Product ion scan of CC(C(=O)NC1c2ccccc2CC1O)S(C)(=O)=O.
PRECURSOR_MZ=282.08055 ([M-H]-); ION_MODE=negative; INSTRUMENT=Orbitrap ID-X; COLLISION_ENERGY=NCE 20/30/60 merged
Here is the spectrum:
large: 78.98542 [CH3O2S-]	107.01676 [C3H7O2S-]	146.06059 [C9H8NO-]	174.05536 [C10H8NO2-]
medium: 41.99810 [CNO-]	63.96199 [O2S-]	282.08008 [C13H16NO4S-]
small: 130.04193 [C9H6O-]
